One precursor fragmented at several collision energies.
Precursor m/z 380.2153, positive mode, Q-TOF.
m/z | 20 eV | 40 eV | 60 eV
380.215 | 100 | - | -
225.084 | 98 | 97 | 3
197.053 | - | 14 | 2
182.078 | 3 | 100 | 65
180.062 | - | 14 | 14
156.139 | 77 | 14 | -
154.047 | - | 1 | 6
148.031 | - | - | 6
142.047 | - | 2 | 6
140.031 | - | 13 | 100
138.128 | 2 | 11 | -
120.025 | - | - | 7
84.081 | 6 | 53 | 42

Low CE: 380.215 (C20H28F2N3O2+) most intense. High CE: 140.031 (C7H4F2N+) most intense.
ADDUCT	[M+H]+
FORMULA	C20H27F2N3O2
SMILES	C1C(OC2CCC2)CCCN1C(=O)NC1CCN(c2c(F)cccc2F)C1
NAME	3-cyclobutoxy-N-[1-(2,6-difluorophenyl)pyrrolidin-3-yl]piperidine-1-carboxamide
